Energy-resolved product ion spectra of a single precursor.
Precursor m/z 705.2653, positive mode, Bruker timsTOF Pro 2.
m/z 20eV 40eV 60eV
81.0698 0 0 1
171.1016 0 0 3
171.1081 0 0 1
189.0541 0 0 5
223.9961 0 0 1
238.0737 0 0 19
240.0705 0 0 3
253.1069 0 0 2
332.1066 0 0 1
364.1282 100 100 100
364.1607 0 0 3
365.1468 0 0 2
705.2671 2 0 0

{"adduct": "[2M+Na]+", "formula": "C18H19N3O4", "name": "5-[1-(5-methoxy-3-methyl-1-benzofuran-2-carbonyl)pyrrolidin-2-yl]-3-methyl-1,2,4-oxadiazole", "smiles": "COc1ccc2oc(C(=O)N3CCCC3c3nc(C)no3)c(C)c2c1"}
